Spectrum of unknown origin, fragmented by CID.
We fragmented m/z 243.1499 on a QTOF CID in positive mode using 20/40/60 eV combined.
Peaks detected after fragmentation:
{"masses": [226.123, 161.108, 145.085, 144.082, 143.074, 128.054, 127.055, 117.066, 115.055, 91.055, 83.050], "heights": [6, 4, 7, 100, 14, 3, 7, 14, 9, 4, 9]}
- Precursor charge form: [M+H]+
- So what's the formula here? C15H18N2O
- Report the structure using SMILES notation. CC1CC1C(=O)NCCc1c[nH]c2ccccc12
